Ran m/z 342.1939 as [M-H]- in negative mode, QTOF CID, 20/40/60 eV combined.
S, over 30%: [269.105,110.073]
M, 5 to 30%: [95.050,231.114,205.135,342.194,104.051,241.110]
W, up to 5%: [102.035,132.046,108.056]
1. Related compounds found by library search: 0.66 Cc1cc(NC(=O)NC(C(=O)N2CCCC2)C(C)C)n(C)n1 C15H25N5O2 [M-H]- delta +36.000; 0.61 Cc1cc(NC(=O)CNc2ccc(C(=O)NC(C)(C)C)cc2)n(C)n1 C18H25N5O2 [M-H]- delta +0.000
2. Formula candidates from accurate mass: C18H25N5O2 (+1.0 ppm), C12H31Cl2N7 (-1.8 ppm), C13H26ClN9 (+3.5 ppm), C12H27F2N5O4 (-5.6 ppm), C11H30N5O5P (+7.9 ppm); 28 CHNOPSFCl formulas within 10 ppm
3. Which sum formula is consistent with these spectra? C18H25N5O2
4. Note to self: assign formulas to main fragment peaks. 269.105 C14H13N4O2-, 110.073 C5H8N3-, 95.050 C6H7O-
5. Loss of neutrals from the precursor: C4H11N (diethylamine) to 269.105
6. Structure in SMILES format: n1c(C)cc(NC(=O)NC(C(=O)N(CC)CC)c2ccccc2)n1C
